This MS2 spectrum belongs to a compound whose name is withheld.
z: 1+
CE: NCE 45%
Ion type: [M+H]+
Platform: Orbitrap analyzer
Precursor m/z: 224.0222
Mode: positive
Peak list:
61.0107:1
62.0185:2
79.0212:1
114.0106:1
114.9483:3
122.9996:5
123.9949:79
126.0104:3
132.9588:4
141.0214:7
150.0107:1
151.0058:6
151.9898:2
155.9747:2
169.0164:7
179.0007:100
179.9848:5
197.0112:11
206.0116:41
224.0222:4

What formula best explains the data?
C9H6ClN3O2
Can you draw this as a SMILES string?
O=C(O)c1cc(Cl)ccc1-n1cncn1
Can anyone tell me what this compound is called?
5-CHLORO-2-(1H-1,2,4-TRIAZOL-1-YL)BENZOIC ACID
